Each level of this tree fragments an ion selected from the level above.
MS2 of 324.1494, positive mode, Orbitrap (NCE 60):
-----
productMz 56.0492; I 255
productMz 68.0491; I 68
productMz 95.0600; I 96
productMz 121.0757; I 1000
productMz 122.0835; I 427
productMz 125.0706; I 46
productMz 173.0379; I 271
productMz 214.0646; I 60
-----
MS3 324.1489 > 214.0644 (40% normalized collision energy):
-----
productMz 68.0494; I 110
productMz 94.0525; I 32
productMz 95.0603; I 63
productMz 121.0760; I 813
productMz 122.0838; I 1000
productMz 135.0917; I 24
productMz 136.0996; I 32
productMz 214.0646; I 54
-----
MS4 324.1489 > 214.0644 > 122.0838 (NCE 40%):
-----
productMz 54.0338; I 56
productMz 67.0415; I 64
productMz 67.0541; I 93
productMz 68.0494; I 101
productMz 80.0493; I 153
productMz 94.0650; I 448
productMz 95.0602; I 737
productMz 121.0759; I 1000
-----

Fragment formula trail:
C14H22N5O2S+ -(C6H10N2)-> C8H12N3O2S+ -(CH2NO2S)-> C7H10N2+
{"adduct": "[M+H]+", "formula": "C14H21N5O2S", "smiles": "Cc1cnn(CC2CN(S(=O)(=O)c3c(C)nn(C)c3C)C2)c1", "name": "1,3,5-trimethyl-4-({3-[(4-methyl-1H-pyrazol-1-yl)methyl]azetidin-1-yl}sulfonyl)-1H-pyrazole"}
